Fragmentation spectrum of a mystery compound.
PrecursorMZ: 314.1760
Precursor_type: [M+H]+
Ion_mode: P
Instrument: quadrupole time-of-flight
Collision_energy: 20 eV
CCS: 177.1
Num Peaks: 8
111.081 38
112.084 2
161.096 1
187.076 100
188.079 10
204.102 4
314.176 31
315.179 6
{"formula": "C19H23NO3", "smiles": "c1(C)ccc(C)c2oc(C(=O)NC3(C4CCOC4)CC3)c(C)c12"}
